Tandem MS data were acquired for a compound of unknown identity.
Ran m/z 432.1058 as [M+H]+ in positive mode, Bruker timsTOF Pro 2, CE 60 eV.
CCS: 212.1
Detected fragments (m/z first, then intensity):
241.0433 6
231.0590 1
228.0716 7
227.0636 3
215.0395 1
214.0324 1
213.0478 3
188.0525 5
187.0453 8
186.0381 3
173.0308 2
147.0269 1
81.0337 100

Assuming [M+H]+, what neutral mass results? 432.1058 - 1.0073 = 431.0985 Da.
With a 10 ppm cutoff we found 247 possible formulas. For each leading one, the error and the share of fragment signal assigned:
C21H17N7S2 -0.4 ppm, 100%
C14H19Cl2N9O3 -0.6 ppm, 100%
C20H21N3O4S2 +2.7 ppm, 100%
Coverage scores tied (C20H21N3O4S2, C21H17N7S2); formula set to C20H21N3O4S2 (+2.7 ppm, RDBE 12).
Candidate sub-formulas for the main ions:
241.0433 C13H9N2OS+, loss of C7H13NO3S
213.0478 C12H9N2S+, loss of C8H13NO4S
188.0525 C11H10NS+, loss of C9H12N2O4S
186.0381 C11H8NS+, loss of C9H14N2O4S
81.0337 C5H5O+, loss of C15H17N3O3S2
These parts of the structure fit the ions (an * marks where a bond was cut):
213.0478 *c1nc(-c2ccc3c(c2)CC(C)N3*)cs1
81.0337 *Cc1ccco1
Match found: C20H21N3O4S2 / CC1Cc2cc(-c3csc(CC(=O)NCc4ccco4)n3)ccc2N1S(C)(=O)=O
